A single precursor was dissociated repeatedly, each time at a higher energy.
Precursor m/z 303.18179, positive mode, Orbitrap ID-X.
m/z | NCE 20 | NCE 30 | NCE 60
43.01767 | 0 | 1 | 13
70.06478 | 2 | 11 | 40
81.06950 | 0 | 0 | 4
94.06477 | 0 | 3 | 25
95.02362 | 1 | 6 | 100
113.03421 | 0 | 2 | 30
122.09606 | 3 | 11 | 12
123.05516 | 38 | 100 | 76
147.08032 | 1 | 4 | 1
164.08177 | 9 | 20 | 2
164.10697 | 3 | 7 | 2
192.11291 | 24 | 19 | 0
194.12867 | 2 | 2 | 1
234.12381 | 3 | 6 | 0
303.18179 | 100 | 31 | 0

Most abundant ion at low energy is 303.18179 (C16H23N4O2+); at high energy it is 95.02362 (C4H3N2O+).
Which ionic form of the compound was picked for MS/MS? [M+H]+. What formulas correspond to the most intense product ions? 192.11291 C10H14N3O+, 164.08177 C8H10N3O+, 123.05516 C6H7N2O+, 122.09606 C8H12N+, 95.02362 C4H3N2O+, 94.06477 C6H8N+, 70.06478 C4H8N+. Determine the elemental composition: C16H22N4O2. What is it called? 5-ETHYL-4-[1-(1-ETHYL-1H-PYRAZOLE-5-CARBONYL)PYRROLIDIN-2-YL]-3-METHYL-1,2-OXAZOLE. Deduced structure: CCc1onc(C)c1C1CCCN1C(=O)c1ccnn1CC.
